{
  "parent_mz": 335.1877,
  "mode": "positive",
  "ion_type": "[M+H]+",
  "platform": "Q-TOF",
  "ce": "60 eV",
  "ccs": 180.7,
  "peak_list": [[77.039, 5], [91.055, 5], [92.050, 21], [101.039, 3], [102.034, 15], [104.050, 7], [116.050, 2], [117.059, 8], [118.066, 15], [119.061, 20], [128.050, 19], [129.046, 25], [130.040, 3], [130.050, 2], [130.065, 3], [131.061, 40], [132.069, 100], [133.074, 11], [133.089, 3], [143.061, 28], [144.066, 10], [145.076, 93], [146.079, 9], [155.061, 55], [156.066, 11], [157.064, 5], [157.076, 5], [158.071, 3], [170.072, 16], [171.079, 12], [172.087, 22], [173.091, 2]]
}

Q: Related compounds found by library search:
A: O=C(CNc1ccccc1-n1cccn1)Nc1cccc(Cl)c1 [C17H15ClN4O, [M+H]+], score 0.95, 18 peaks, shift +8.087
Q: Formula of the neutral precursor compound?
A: C20H22N4O
Q: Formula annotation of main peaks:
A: 155.061 C10H7N2+, 145.076 C9H9N2+, 132.069 C8H8N2+
Q: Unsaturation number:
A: 12
Q: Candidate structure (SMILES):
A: Cc1cc(C)c(NC(=O)CNc2ccccc2-n2cccn2)c(C)c1
